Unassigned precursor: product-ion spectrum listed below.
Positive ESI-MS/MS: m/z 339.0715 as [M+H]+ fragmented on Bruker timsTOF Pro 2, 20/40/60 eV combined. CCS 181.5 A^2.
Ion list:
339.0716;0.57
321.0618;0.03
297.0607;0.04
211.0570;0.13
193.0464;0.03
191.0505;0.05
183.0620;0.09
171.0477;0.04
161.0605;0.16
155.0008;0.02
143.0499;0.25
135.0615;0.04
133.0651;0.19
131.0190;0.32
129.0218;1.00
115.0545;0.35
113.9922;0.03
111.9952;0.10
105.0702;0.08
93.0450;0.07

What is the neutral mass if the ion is [M+H]+? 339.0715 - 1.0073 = 338.0642 Da.
Formula: C16H13ClF2N2O2, +2.5 ppm, RDBE 10 (one of 110 candidates at 10 ppm).
Consistent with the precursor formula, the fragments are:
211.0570 C11H9F2O2+, loss of C5H5ClN2
183.0620 C10H9F2O+, loss of C6H5ClN2O
161.0605 C10H9O2+, loss of C6H5ClF2N2
133.0651 C9H9O+, loss of C7H5ClF2N2O
129.0218 C5H6ClN2+, loss of C11H8F2O2
115.0545 C9H7+, loss of C7H7ClF2N2O2
111.9952 C5H3ClN+, loss of C11H11F2NO2
105.0702 C8H9+, loss of C8H5ClF2N2O2
93.0450 C5H5N2+, loss of C11H9ClF2O2
Answer: C16H13ClF2N2O2, n1cccc(Cl)c1NC(=O)C1CC1c1ccc(OC(F)F)cc1
